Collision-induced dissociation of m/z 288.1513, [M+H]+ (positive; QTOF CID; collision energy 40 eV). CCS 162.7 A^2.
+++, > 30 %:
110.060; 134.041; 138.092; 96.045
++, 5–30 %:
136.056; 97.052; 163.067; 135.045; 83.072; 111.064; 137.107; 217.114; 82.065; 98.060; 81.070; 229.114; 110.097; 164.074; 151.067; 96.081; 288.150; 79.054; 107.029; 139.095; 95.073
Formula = C16H18FN3O
Smiles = CN1CC2C(CCCN2Cc2cc(F)ccc2C#N)C1=O
